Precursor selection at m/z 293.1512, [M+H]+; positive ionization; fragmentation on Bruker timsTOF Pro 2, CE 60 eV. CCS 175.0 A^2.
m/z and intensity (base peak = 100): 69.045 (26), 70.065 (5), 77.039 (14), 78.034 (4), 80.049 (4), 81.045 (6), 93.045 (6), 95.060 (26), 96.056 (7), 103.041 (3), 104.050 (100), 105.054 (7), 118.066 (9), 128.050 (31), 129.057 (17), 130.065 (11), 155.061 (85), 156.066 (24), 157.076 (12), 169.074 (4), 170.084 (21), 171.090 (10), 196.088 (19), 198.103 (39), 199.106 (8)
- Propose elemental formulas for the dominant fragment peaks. 198.103 C12H12N3+; 196.088 C12H10N3+; 155.061 C10H7N2+; 95.060 C5H7N2+; 77.039 C6H5+
- What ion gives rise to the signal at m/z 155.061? C10H7N2+
- what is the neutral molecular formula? C16H16N6
- Which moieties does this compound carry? aniline nitrogen, benzene ring, pyrimidine
- Proposed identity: 4-{3-methyl-5H,6H,7H,8H-[1,2,4]triazolo[4,3-a]pyrazin-7-yl}-2-phenylpyrimidine
- SMILES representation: Cc1nnc2n1CCN(c1ccnc(-c3ccccc3)n1)C2
